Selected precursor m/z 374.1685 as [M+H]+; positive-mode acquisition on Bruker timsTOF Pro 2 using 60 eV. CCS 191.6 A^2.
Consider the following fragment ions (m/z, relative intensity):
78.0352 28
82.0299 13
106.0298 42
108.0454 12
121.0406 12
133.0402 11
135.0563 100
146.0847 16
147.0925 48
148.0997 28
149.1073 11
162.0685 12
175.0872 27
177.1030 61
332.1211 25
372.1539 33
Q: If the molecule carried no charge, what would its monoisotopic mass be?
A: 373.1602
Q: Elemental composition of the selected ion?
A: C20H22F2N3O2+
Q: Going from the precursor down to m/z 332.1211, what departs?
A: C3H6
Q: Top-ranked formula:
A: C20H21F2N3O2
Q: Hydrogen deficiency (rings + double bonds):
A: 11
Q: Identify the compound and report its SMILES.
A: O=C(c1ccc(N2CCCC2)nc1)N1CCOC(c2ccc(F)c(F)c2)C1
